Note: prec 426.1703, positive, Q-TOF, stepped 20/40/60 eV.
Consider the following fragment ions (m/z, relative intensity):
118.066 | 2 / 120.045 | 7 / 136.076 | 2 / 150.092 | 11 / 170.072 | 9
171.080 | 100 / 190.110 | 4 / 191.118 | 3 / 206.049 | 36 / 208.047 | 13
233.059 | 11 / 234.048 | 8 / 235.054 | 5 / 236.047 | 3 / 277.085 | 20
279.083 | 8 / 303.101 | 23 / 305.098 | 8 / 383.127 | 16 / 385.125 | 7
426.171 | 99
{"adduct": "[M+H]+", "precursor_ion": "C22H25ClN5O2+", "formula": "C22H24ClN5O2", "groups": "amide, methoxy, aniline nitrogen, benzene ring, pyridine, piperazine, pyrazole", "smiles": "COc1ccccc1N1CCN(C(=O)c2nc(-n3nc(C)cc3C)ccc2Cl)CC1"}
